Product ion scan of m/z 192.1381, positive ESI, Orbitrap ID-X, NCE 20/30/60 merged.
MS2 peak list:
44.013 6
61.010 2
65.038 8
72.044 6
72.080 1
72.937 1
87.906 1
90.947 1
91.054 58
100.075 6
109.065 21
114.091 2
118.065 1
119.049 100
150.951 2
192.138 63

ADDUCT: [M+H]+
FORMULA: C12H17NO
CLASS: Benzene and substituted derivatives / Toluenes
GROUPS: amide; benzene ring
SMILES: CCN(CC)C(=O)c1cccc(C)c1
NAME: Diethyltoluamide
